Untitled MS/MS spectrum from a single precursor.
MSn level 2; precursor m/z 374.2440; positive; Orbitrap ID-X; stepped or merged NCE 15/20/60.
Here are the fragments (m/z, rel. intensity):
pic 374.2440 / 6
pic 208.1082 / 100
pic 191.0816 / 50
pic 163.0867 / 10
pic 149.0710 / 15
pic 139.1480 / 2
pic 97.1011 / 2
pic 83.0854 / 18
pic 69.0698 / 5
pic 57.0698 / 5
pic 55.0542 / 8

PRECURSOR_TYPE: [M+H]+
Exact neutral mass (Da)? 373.2365
Which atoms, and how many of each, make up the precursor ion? C21H32N3O3+
Major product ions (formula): 208.1082 C10H14N3O2+; 191.0816 C10H11N2O2+; 163.0867 C9H11N2O+; 149.0710 C8H9N2O+; 83.0854 C6H11+; 69.0698 C5H9+; 57.0698 C4H9+; 55.0542 C4H7+
What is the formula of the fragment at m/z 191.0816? C10H11N2O2+
Going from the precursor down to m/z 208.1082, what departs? C11H18O
Informative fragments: 57.0698 = butyl cation
Suggest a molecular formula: C21H31N3O3
From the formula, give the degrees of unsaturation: 8
Substructure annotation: methoxy; primary amine; benzene ring; imidazole
Deduced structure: COc1ccc2c(c1)n(CCN)c(=O)n2C(=O)C1CC(C)CCC1C(C)C
